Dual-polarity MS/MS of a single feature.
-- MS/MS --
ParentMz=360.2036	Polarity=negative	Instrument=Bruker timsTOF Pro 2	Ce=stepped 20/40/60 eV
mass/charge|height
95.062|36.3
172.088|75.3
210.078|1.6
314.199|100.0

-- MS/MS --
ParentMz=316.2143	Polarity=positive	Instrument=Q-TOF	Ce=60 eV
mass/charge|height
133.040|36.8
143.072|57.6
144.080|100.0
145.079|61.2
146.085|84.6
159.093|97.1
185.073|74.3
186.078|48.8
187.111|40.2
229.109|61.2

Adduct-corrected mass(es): 315.2054 from 360.2036 as [M+HCOO]-, 315.2070 from 316.2143 as [M+H]+.
FORMULA	C17H25N5O
FRAGMENTS	from the [M+HCOO]- precursor, 314.199 C17H24N5O-, 172.088 C10H10N3-, 95.062 C5H7N2-
SMILES	Cc1cc(C)n(-c2ccc(CNC(=O)NC(C)C(C)C)cn2)n1
